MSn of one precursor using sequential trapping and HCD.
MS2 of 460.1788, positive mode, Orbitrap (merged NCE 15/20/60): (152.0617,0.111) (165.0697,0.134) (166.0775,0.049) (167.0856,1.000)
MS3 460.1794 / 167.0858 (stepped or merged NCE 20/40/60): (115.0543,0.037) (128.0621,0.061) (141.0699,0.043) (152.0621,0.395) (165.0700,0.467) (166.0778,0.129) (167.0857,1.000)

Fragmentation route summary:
C27H27ClN3O2+, minus C14H16ClN3O2 gives C13H11+
adduct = [M+H]+
formula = C27H26ClN3O2
name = 1-(2-chlorophenyl)-3-[4-(diphenylmethyl)piperazin-1-yl]pyrrolidine-2,5-dione
smiles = O=C1CC(N2CCN(C(c3ccccc3)c3ccccc3)CC2)C(=O)N1c1ccccc1Cl
